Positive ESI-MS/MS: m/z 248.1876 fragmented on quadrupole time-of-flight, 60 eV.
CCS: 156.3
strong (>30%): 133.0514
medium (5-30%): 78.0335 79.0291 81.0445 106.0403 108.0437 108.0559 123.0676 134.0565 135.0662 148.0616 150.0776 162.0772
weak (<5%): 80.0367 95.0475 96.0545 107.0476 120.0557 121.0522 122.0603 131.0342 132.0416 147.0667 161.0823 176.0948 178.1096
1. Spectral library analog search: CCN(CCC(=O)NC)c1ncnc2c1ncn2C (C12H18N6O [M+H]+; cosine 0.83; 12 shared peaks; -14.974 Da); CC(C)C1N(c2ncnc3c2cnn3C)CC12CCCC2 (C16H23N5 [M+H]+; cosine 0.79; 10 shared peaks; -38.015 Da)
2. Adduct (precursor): [M+H]+
3. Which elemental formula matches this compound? C13H21N5
4. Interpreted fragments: 162.0772 C7H8N5+, 150.0776 C6H8N5+, 148.0616 C6H6N5+, 135.0662 C6H7N4+, 133.0514 C6H5N4+
5. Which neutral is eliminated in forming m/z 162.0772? C6H14
6. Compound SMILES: CCN(CC(C)(C)C)c1ncnc2c1cnn2C
